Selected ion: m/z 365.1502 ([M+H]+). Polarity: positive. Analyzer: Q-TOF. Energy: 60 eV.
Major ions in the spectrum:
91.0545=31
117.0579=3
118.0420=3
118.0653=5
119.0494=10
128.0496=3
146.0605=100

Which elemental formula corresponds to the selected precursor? C21H21N2O4+
Which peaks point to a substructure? 91.0545 = benzyl/tropylium
Chemical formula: C21H20N2O4
RDB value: 13
SMILES: O=C(O)C1CN(C(=O)CN2Cc3ccccc3C2=O)CC1c1ccccc1
